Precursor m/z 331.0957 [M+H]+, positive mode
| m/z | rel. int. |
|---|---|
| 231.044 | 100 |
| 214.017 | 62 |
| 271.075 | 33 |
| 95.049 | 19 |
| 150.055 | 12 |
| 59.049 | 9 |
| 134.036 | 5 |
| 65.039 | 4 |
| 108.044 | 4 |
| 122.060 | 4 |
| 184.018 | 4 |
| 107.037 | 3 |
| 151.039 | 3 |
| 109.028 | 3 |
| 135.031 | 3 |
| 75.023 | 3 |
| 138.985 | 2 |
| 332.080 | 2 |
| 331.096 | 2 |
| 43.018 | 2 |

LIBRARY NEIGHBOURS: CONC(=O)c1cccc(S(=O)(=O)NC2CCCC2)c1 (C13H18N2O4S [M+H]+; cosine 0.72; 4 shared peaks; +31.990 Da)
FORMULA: C13H18N2O6S
NEUTRAL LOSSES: C2H4O2 (acetic acid) to 271.075
SMILES: COc1ccc(S(=O)(=O)NC(C)(C)CC(=O)O)cc1C(N)=O
INSTRUMENT: Orbitrap ID-X
COLLISION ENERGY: NCE 15/20/60 merged
